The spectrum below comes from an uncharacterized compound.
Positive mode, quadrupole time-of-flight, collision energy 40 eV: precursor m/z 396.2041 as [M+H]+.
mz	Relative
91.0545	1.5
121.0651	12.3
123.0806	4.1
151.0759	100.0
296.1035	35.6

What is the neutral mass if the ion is [M+H]+? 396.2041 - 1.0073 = 395.1968 Da.
Exam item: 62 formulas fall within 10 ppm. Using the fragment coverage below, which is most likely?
C21H25N5O3 +2.7 ppm, 100%
C13H29N7O5S +4.4 ppm, 100%
C16H26ClN9O +4.9 ppm, 100%
C15H26N9O2P +5.4 ppm, 100%
C16H25F4N5O2 +6.0 ppm, 100%
Tied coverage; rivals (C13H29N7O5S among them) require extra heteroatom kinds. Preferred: C21H25N5O3, +2.7 ppm, RDBE 12.
The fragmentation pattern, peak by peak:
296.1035 C16H14N3O3+, loss of C5H12N2
151.0759 C9H11O2+, loss of C12H15N5O
123.0806 C8H11O+, loss of C13H15N5O2
121.0651 C8H9O+, loss of C13H17N5O2; methoxybenzyl
Bond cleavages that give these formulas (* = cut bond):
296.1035 *C(=O)c1cnc2c(cnn2Cc2ccc(OC)cc2OC)c1
151.0759 *Cc1ccc(OC)cc1OC
Formula C21H25N5O3 - structure COc1ccc(Cn2ncc3cc(C(=O)N(C)C4CCNC4)cnc32)c(OC)c1.
